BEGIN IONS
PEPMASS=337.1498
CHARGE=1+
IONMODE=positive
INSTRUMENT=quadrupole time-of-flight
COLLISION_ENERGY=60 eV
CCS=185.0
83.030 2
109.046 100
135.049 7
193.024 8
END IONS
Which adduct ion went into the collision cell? [M+H]+. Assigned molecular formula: C16H21FN4OS. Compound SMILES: CN(CC(=O)NC(C)(C)C)c1nnc(Cc2ccccc2F)s1.
